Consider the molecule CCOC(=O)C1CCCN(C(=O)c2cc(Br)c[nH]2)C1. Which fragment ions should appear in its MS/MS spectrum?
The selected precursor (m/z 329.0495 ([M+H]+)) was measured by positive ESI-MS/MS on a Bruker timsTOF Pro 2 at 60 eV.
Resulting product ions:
171.9400	14
143.9452	14
112.0760	21
101.0599	17
84.0809	100
83.0488	6
Ion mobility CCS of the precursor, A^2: 165.6
